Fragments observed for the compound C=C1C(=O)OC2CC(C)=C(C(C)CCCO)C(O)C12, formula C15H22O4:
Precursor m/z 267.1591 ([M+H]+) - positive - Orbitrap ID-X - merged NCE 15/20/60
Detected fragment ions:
m/z|Abund
185.133|100
231.138|60
249.149|57
203.143|42
105.070|40
85.065|34
189.091|31
91.054|30
